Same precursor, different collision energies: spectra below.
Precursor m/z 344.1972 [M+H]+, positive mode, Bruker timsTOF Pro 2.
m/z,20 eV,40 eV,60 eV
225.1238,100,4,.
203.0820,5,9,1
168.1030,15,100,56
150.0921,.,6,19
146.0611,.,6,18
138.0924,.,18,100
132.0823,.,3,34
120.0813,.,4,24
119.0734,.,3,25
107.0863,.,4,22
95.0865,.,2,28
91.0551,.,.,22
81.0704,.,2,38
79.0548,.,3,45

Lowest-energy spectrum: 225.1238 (C11H17N2O3+) on top. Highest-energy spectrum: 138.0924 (C8H12NO+) on top.
What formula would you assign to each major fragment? 225.1238 C11H17N2O3+, 168.1030 C9H14NO2+, 150.0921 C9H12NO+, 146.0611 C9H8NO+, 138.0924 C8H12NO+, 132.0823 C9H10N+, 120.0813 C8H10N+, 119.0734 C8H9N+. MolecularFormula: C19H25N3O3. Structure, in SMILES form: O=C(NCC(=O)N1CCc2ccccc21)N1CCC2(CCOCC2)C1.
